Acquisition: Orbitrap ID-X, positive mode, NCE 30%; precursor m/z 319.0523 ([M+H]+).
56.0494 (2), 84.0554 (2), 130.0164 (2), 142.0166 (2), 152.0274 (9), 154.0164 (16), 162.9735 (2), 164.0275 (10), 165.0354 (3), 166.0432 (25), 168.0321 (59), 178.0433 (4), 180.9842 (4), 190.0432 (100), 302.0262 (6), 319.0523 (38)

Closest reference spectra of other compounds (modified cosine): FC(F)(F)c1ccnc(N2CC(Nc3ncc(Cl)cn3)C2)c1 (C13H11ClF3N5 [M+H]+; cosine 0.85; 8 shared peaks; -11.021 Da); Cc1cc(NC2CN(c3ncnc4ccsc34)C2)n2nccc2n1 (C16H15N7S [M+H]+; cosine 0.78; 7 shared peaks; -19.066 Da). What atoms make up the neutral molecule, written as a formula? C13H11ClN6S. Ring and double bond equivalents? 11. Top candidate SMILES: N(c1ncc(Cl)cn1)C1CN(c2ncnc3ccsc23)C1.
